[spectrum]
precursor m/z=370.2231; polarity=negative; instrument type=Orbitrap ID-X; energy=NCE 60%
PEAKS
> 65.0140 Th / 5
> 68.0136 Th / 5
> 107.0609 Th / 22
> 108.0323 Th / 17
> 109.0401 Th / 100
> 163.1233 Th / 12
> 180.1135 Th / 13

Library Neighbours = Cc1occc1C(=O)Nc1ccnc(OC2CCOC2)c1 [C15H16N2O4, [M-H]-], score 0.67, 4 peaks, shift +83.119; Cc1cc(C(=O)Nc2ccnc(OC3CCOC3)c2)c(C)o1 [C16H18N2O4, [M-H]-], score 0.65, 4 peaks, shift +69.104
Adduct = [M-H]-
Formula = C20H29N5O2
Smiles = CCC(C)n1ncc(C(=O)Nc2ccnc(OCCN(C)C)c2)c1C1CC1
